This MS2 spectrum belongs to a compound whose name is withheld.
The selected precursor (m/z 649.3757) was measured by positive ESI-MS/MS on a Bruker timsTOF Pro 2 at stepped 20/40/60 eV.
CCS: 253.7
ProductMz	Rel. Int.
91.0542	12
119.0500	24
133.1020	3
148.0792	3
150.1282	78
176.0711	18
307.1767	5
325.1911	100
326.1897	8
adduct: [2M+H]+
formula: C20H24N2O2
smiles: c1cccc(CCC(C)NC(=O)CNC(=O)c2cccc(C)c2)c1
name: 2-[(3-methylphenyl)formamido]-N-(4-phenylbutan-2-yl)acetamide
